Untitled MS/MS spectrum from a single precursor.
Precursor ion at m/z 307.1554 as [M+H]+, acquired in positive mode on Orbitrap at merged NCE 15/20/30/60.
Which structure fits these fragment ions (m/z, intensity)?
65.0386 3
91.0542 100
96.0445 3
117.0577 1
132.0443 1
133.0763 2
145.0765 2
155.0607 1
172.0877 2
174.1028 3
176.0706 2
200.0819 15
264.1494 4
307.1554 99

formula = C18H18N4O
smiles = CCc1c(C(=O)NCc2ccccc2)cnn1-c1ccccn1
